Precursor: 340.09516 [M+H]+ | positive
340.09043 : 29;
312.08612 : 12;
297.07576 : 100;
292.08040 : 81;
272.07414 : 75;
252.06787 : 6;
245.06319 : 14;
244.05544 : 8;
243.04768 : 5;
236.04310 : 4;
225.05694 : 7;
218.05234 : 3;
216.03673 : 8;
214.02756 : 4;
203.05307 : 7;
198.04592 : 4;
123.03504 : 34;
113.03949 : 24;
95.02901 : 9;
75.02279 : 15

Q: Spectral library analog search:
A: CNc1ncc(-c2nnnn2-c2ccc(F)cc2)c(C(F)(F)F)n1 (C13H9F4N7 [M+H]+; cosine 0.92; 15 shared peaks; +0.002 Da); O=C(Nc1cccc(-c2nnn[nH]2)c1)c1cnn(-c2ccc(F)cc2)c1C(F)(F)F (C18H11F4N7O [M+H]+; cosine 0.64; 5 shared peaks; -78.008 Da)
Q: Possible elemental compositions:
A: C9H15ClF5N5O (-1.9 ppm), C17H14ClN5O (-2.4 ppm), C12H11F2N7O3 (-3.7 ppm); 46 CHNOPSFCl formulas within 5 ppm
Q: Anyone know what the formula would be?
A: C17H14ClN5O
Q: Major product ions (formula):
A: 297.07576 C15H12ClN5+, 75.02279 C6H3+
Q: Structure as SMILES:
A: CC1Cc2ccccc2N1C(=O)c1nnn(-c2ccc(Cl)cc2)n1
Q: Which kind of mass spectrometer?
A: Orbitrap ID-X, MSn scans merged into one pseudo-MS2
Q: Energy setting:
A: merged NCE 20/30/40/60
